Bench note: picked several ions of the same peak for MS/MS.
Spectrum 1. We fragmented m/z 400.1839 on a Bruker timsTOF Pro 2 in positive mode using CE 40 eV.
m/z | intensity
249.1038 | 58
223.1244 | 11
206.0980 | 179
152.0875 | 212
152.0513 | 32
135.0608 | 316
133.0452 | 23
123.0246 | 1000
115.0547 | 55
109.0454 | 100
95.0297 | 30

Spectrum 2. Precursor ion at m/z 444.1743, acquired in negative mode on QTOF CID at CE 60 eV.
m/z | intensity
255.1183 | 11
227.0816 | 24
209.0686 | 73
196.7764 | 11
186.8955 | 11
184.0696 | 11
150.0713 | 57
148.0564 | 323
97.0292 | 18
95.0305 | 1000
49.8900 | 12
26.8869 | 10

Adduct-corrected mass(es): 399.1766 from 400.1839 as [M+H]+, 399.1761 from 444.1743 as [M+HCOO]-.
Best-fit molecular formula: C22H23F2N3O2
Annotated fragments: from the [M+HCOO]- precursor, 150.0713 C9H9FN-, 148.0564 C9H7FN-, 95.0305 C6H4F-
Translate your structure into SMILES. C(=O)(NC1CCN(C(=O)c2ccccc2F)CC1)NC1CC1c1cccc(F)c1
